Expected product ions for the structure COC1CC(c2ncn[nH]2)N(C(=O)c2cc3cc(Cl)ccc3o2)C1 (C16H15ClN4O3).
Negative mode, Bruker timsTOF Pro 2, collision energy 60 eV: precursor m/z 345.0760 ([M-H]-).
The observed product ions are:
faint, 0-5%:
105.035, 132.044 [C8H6NO-], 134.036 [C6H4N3O-], 150.069, 161.044, 161.051, 175.987, 175.991 [C9H3ClNO-]
moderate, 5-30%:
91.031, 94.041 [C4H4N3-], 107.050, 118.041 [C6H4N3-], 133.052 [C6H5N4-]
intense, 30-100%:
106.041 [C5H4N3-], 115.019 [C8H3O-], 150.996 [C8H4ClO-]
CCS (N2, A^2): 183.4
